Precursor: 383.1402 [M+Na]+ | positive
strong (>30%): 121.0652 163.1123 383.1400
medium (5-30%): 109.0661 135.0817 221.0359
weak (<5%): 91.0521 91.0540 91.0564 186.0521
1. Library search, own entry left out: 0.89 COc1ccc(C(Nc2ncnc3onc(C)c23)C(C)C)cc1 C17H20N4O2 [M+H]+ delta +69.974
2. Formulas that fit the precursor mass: C19H24N2O3S (+0.6 ppm), C12H24N8OS2 (-1.3 ppm), C9H19F3N8O4 (+7.9 ppm); 84 CHNOPSFCl formulas within 10 ppm
3. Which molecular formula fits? C19H24N2O3S
4. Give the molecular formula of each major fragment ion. 163.1123 C11H15O+; 121.0652 C8H9O+; 109.0661 C7H9O+
5. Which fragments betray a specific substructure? 91.0540 = benzyl/tropylium
6. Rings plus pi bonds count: 9
7. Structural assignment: COc1ccc(C(NC(=O)CCNC(=O)c2ccsc2)C(C)C)cc1
8. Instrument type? Bruker timsTOF Pro 2
9. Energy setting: 40 eV
10. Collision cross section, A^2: 185.8
